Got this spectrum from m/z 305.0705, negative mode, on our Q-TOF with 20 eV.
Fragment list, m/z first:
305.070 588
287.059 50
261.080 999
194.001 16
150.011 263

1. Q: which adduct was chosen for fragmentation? [M-H]-
2. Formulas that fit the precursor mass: C15H15ClN2O3 (+2.1 ppm), C13H20ClO4P (-3.3 ppm), C9H10N10OS (+5.9 ppm), C15H15ClF4 (-6.7 ppm), C8H20ClFN4OS2 (+8.7 ppm); 68 CHNOPSFCl formulas within 10 ppm
3. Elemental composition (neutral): C15H15ClN2O3
4. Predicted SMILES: O=C(O)C1CCCCN1C(=O)c1cc2cc(Cl)ccc2[nH]1
